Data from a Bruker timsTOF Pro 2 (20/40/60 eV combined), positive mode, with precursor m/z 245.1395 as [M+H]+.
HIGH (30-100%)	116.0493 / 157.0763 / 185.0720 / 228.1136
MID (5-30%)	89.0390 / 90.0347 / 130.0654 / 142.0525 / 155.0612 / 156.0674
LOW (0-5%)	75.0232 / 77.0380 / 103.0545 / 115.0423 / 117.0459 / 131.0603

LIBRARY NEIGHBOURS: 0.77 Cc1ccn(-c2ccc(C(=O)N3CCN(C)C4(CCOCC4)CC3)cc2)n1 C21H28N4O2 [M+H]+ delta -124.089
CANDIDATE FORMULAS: C13H16N4O (-0.8 ppm), C13H24S2 (+1.2 ppm), C11H21N2O2P (-7.5 ppm), C12H21ClN2O (-8.3 ppm); 8 CHNOPSFCl formulas within 10 ppm
FORMULA: C13H16N4O
FRAGMENTS: 228.1136 C13H14N3O+, 157.0763 C10H9N2+, 116.0493 C8H6N+
NEUTRAL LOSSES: H3N (ammonia) to 228.1136
DIAGNOSTIC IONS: 77.0380 = phenyl
SMILES: Cc1ccn(-c2cccc(C(=O)NCCN)c2)n1
